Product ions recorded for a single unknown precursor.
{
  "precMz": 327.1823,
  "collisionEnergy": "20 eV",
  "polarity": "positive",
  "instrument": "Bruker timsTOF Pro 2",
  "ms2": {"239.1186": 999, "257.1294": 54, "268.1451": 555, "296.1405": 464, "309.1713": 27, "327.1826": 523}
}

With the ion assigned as [M+H]+, the free molecule has mass 327.1823 - 1.0073 = 326.1750.
Mass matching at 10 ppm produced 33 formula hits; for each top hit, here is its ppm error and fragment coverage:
C10H24ClFN8O +1.4 ppm, 99%
C9H24FN8O2P +2.0 ppm, 100%
C18H22N4O2 +2.3 ppm, 100%
C10H26N6O4S +4.3 ppm, 97%
C11H19FN10O +7.0 ppm, 75%
Candidate C18H22N4O2 preferred (+2.3 ppm, RDBE 10); candidates such as C9H24FN8O2P achieve the same coverage only with more heteroatom kinds.
Working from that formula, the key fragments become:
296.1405 C17H18N3O2+, loss of methylamine (CH5N)
268.1451 C16H18N3O+, loss of C2H5NO
239.1186 C15H15N2O+, loss of C3H8N2O
The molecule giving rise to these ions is CNC(=O)CNC(=O)c1nc(-c2ccccc2)n2c1CCCCC2 (C18H22N4O2).
